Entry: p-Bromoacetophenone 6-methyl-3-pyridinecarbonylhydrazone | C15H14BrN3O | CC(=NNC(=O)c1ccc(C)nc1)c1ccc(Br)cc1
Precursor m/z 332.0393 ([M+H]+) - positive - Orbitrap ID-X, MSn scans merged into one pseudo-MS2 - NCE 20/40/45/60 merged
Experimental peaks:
over 30%: 93.057 [C6H7N+]; 94.065 [C6H8N+]; 135.055 [C7H7N2O+]; 332.039 [C15H15BrN3O+] | 5 to 30%: 51.023; 53.039; 80.049 [C5H6N+]; 119.060 [C7H7N2+] | up to 5%: 65.038; 78.034 [C5H4N+]; 96.044
